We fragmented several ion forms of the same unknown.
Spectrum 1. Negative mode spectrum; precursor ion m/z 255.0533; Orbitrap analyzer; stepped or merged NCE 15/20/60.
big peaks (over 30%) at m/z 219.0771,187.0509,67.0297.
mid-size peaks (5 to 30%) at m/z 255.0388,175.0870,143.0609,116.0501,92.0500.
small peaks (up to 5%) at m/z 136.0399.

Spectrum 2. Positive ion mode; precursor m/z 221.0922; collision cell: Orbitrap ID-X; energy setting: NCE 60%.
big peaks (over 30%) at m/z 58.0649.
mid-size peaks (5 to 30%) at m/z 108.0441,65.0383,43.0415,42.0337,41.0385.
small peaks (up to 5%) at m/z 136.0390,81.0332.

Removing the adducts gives 220.0839 from 255.0533 as [M+Cl]-, 220.0849 from 221.0922 as [M+H]+.
Molecular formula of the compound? C11H12N2O3
Exercise: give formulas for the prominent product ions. from the [M+Cl]- precursor, 219.0771 C11H11N2O3-, 187.0509 C10H7N2O2-, 143.0609 C9H7N2-, 92.0500 C6H6N-, 67.0297 C3H3N2-
2D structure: O=C(Nc1ccc(C(=O)O)cc1)NC1CC1
